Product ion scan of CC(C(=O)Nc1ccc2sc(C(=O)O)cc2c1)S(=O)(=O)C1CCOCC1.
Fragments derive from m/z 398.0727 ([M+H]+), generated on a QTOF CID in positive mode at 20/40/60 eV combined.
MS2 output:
+++ >30%: 250.0535,249.0460,205.0324,194.0271,193.0196,176.0169
++ 5-30%: 398.0736,314.0156,232.0429,150.0375,148.0220,85.0655
CCS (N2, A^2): 196.9
